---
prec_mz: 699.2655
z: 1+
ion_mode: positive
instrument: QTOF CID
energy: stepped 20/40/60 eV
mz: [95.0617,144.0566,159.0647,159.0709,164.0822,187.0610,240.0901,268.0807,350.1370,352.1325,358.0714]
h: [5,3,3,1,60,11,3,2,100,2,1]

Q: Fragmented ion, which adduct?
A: [2M+H]+
Q: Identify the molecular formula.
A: C17H15N7O2
Q: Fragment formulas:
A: 350.1370 C17H16N7O2+, 187.0610 C9H7N4O+, 164.0822 C8H10N3O+
Q: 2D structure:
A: Cc1cnn(Cc2cc(C(=O)Nc3cccc(-c4nnc[nH]4)c3)no2)c1
Q: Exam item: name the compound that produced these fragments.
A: 5-[(4-methyl-1H-pyrazol-1-yl)methyl]-N-[3-(4H-1,2,4-triazol-3-yl)phenyl]-1,2-oxazole-3-carboxamide
